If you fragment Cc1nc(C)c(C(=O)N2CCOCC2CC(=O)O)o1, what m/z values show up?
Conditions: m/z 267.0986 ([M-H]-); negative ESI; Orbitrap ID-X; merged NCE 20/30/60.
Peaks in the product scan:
**big peaks (over 30%)** 96.0453 [C5H6NO-]; 57.0341 [C3H5O-]; 223.1083 [C11H15N2O3-]; 55.0188 [C3H3O-]
**mid-size peaks (5 to 30%)** 267.0980 [C12H15N2O5-]; 54.0348 [C3H4N-]; 140.0352 [C6H6NO3-]
**small peaks (up to 5%)** 165.0666 [C8H9N2O2-]
